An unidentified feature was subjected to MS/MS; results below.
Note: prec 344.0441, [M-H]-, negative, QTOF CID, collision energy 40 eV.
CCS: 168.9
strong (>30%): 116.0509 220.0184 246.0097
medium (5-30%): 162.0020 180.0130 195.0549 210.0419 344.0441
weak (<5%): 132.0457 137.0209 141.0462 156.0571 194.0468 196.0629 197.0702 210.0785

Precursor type [M-H]-; M(neutral) = 344.0441 + 1.0073 = 345.0514 Da.
106 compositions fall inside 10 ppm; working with C12H10F3N5O2S (+1.9 ppm; RDBE 9).
MS2 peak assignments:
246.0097 C9H4N5O2S-, loss of C3H5F3
220.0184 C9H6N3O2S-, loss of C3H3F3N2
180.0130 C8H6NO2S-, loss of C4H3F3N4
162.0020 C8H4NOS-, loss of C4H5F3N4O
116.0509 C8H6N-, loss of C4H3F3N4O2S
So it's Cc1ccc(C#N)cc1S(=O)(=O)Nc1ncn(CC(F)(F)F)n1, which fits C12H10F3N5O2S.
